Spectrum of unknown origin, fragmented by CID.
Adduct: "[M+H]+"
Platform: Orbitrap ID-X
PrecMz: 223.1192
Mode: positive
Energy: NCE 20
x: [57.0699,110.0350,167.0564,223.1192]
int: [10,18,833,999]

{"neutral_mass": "222.1117", "neutral_losses": "C4H8 (butene) to 167.0564", "formula": "C10H14N4O2", "rdbe": "6", "class": "Organoheterocyclic compounds > Imidazopyrimidines > Purines and purine derivatives", "groups": "imidazole, pyrimidine", "name": "3-Isobutyl-1-methylxanthine", "smiles": "CC(C)Cn1c(=O)n(C)c(=O)c2[nH]cnc21"}
